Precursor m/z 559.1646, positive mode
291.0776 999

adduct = [2M+Na]+
neutral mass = 268.0882
formula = C12H16N2O3S
instrument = Bruker timsTOF Pro 2
collision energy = 20/40/60 eV combined
ccs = 225.9
